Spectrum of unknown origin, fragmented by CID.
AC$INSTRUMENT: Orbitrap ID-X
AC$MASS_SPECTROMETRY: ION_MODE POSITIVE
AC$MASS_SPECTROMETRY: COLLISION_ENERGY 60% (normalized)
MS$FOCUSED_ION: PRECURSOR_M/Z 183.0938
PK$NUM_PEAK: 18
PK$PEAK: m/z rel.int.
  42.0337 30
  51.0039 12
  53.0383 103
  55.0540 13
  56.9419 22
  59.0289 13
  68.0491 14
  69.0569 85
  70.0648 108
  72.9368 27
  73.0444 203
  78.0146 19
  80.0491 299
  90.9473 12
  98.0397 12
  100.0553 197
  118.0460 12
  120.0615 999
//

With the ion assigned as [M+H]+, the free molecule has mass 183.0938 - 1.0073 = 182.0865.
My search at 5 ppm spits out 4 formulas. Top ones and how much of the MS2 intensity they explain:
C6H12F2N2O2 -0.9 ppm, 68%
C11H15Cl +1.6 ppm, 5%
C7H16FO2P -3.7 ppm, 10%
The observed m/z 120.0615 matches C5H8F2N+, which is contained in C6H12F2N2O2 and absent from C7H16FO2P.
The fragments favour C6H12F2N2O2 (-0.9 ppm; RDBE 1).
Assigned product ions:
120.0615 C5H8F2N+, loss of CH5NO2
100.0553 C5H7FN+, loss of CH6FNO2
70.0648 C4H8N+, loss of C2H5F2NO2
69.0569 C4H7N+, loss of C2H6F2NO2
42.0337 C2H4N+, loss of C4H9F2NO2
Our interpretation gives Eflornithine (C6H12F2N2O2): NCCCC(N)(C(=O)O)C(F)F
Based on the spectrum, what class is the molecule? Carboxylic acids and derivatives / Amino acids, peptides, and analogues
